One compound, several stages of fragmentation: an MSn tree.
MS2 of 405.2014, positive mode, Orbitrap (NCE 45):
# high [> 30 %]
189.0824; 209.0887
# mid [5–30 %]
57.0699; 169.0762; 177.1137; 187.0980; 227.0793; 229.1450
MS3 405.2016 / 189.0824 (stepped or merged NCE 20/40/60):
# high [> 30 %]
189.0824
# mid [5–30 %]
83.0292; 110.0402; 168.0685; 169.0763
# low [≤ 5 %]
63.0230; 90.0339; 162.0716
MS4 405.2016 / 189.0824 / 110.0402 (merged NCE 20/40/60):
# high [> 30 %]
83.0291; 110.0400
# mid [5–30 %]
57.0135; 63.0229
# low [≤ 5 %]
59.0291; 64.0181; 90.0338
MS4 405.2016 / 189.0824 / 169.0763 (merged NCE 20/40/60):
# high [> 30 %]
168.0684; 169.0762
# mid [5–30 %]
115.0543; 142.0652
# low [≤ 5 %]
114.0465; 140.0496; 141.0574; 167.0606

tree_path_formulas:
C20H24F3N6+, minus C9H14F2N4 gives C11H10FN2+, minus C5H5N gives C6H5FN+
C20H24F3N6+, minus C9H14F2N4 gives C11H10FN2+, minus FH gives C11H9N2+
Adduct: [M+H]+
Formula: C20H23F3N6
Smiles: FC(F)(F)c1cccnc1N1CCC(c2nnc3ccc(C(C)(C)C)nn23)CC1
